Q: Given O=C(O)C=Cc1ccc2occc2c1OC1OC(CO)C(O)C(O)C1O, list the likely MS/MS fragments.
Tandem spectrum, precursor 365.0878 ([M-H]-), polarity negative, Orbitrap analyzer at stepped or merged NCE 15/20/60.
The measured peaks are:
m/e | 59.0135 | 71.0136 | 89.0242 | 101.0242 | 103.0552 | 113.0243 | 119.0348 | 130.0423 | 149.0609 | 159.0451 | 203.0343 | 365.0853
rel. int. | 12 | 5 | 10 | 6 | 3 | 3 | 6 | 7 | 3 | 100 | 83 | 11
label | C2H3O2- | C3H3O2- | C3H5O3- | C4H5O3- | C8H7- | C5H5O3- | C4H7O4- | C9H6O- | C9H9O2- | C10H7O2- | C11H7O4- | -
